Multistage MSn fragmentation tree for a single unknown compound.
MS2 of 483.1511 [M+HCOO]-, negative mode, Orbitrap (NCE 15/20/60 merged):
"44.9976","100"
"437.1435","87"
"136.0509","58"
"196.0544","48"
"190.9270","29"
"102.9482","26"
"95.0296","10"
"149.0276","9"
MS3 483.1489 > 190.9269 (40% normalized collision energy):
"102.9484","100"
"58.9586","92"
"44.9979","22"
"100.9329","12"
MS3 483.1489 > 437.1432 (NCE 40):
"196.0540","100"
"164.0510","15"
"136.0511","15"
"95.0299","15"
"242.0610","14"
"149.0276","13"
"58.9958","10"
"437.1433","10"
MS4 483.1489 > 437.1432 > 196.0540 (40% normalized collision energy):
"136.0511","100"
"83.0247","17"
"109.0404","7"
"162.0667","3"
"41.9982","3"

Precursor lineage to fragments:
C24H24FN4O4S- -(CH2O2)-> C23H22FN4O2S- -(C15H12FNO)-> C8H10N3OS-
Q: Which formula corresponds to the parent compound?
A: C23H23FN4O2S
Q: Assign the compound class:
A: Benzene and substituted derivatives / Benzoic acids and derivatives
Q: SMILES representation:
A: CC(NC(=O)c1ccc(Oc2nccnc2N2CCSCC2)cc1)c1ccc(F)cc1
